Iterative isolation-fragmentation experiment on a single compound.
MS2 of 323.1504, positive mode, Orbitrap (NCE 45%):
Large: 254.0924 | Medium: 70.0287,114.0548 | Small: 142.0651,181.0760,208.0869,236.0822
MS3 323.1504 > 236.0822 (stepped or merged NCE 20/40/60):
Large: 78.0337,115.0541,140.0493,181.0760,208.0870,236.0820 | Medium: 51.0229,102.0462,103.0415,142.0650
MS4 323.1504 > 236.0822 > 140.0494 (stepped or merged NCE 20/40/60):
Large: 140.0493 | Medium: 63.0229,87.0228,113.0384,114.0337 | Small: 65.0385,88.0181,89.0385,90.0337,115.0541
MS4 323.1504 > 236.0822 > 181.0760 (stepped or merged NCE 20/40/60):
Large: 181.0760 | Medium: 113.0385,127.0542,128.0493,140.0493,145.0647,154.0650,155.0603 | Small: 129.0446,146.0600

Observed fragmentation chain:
C18H19N4O2+ -(C4H9NO)-> C14H10N3O+ -(C2HNO)-> C12H9N2+
Selected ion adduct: [M+H]+. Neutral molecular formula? C18H18N4O2. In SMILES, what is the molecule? Cc1cc(-c2ccccc2)nc2cc(C(=O)N3CCOCC3)nn12.
